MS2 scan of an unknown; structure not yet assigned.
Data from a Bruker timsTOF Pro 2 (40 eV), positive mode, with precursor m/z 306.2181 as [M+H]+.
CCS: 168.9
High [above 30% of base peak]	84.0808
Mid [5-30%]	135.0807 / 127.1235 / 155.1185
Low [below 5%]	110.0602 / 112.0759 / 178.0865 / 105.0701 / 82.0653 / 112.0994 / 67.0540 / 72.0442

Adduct [M+H]+ -> M = 306.2181 - 1.0073 = 305.2108 Da
Within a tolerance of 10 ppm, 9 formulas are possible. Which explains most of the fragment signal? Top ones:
C17H27N3O2 +1.6 ppm, 100%
C12H28ClN7 +4.4 ppm, 89%
C10H24FN9O +6.7 ppm, 89%
C17H27N3O2 is favoured by the fragmentation data (+1.6 ppm; RDBE 6).
Can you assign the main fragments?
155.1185 C8H15N2O+, loss of C9H13NO
135.0807 C9H11O+, loss of C8H17N3O
127.1235 C7H15N2+, loss of C10H13NO2
84.0808 C5H10N+, loss of C12H18N2O2; tetrahydropyridinium (piperidine type)
Substructures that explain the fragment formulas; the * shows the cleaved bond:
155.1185 *C(=O)N1CCCC(N(C)C)C1
135.0807 *CCc1ccccc1OC
127.1235 *N1CCCC(N(C)C)C1
Assigned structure N1(C(=O)NCCc2ccccc2OC)CCCC(N(C)C)C1; molecular formula C17H27N3O2.
